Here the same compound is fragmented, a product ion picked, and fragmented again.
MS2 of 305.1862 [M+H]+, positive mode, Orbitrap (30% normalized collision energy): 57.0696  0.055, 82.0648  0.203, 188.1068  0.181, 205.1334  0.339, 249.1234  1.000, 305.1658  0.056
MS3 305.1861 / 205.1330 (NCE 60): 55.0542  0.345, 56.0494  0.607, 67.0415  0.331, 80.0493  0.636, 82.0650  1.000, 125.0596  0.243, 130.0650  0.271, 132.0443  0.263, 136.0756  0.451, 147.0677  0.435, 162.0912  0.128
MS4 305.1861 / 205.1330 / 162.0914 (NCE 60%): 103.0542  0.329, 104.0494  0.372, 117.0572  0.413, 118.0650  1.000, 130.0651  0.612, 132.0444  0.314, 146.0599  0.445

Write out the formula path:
C17H25N2O3+, minus C5H8O2 gives C12H17N2O+, minus C2H5N gives C10H12NO+
Q: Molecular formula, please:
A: C17H24N2O3
Q: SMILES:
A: C12CC(CN1C(=O)OC(C)(C)C)N(c1cccc(OC)c1)C2
